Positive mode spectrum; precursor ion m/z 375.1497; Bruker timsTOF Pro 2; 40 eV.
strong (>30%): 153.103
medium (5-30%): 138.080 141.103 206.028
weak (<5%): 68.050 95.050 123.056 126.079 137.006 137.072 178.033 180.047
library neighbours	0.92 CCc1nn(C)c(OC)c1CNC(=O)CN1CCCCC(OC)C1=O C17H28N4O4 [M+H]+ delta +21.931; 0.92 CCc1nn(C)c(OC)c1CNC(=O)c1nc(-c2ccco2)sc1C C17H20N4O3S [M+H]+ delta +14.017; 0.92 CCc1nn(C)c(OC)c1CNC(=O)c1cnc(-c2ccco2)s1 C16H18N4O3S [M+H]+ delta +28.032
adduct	[M+H]+
candidate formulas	C14H30O7S2 (-2.3 ppm), C18H22N4O3S (+3.1 ppm), C21H18F4N2 (+4.8 ppm), C17H27ClF4S (-9.1 ppm); 103 CHNOPSFCl formulas within 10 ppm
formula	C18H22N4O3S
smiles	CCc1nn(C)c(OC)c1CNC(=O)c1sc(-c2ccc(C)o2)nc1C
